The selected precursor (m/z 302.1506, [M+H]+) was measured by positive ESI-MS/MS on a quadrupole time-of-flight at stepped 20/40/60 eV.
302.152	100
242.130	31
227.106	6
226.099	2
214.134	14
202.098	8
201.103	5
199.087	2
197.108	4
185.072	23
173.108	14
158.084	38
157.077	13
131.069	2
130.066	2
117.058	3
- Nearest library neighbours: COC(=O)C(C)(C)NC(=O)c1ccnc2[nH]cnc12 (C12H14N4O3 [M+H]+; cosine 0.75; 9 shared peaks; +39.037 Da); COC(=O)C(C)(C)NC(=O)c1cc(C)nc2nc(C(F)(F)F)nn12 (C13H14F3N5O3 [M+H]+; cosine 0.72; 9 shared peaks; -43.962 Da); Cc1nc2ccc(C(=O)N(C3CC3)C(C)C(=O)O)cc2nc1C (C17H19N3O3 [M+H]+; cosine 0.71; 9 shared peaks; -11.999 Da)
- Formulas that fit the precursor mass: C16H19N3O3 (+2.3 ppm), C11H20ClN7O (+5.1 ppm), C11H19F4N3O2 (+6.6 ppm), C11H25F2N3S2 (-8.2 ppm); 30 CHNOPSFCl formulas within 10 ppm
- So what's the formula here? C16H19N3O3
- Which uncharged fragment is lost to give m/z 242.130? C2H4O2
- What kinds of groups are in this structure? ester, amide, methoxy, benzene ring
- 2D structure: c1(C(=O)NC(C)(C)C(=O)OC)ccc2nc(C)c(C)nc2c1
